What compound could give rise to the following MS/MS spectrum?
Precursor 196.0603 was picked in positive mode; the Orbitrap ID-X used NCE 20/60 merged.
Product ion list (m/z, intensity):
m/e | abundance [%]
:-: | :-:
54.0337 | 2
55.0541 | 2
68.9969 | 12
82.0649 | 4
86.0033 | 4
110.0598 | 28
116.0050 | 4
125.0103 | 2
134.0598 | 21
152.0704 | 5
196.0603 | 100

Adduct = [M+H]+
Formula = C9H9NO4
Smiles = O=C(O)c1c(O)cc(=O)n2c1CCC2
Name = 7-hydroxy-5-oxo-1,2,3,5-tetrahydroindolizine-8-carboxylic acid
